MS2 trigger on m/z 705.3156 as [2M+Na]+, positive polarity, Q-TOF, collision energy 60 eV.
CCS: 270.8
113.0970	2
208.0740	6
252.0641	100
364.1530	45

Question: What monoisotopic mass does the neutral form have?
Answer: 341.1627
Question: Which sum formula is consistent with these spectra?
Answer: C20H23NO4
Question: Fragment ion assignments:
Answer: 364.1530 C20H23NNaO4+; 252.0641 C13H11NNaO3+; 208.0740 C12H11NNaO+
Question: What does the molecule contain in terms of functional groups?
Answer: ester, benzene ring
Question: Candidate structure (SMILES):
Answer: CC(OC(=O)c1nc(-c2ccccc2)oc1C1CC1)C1CCOCC1
